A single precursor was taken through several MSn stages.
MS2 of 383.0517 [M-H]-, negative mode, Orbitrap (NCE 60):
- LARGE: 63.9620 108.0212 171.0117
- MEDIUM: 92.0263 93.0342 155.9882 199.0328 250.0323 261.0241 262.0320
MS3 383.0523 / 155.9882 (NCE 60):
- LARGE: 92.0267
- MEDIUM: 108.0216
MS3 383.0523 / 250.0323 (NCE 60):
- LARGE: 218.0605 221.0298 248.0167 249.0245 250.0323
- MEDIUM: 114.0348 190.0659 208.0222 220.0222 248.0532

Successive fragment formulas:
C19H15N2O3S2-, minus C13H11N2S gives C6H4O3S-
What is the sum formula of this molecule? C19H16N2O3S2
Proposed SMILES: c1cc(S(=O)(=O)Nc2cc(-c3csc(C#N)c3)ccc2C)ccc1OC
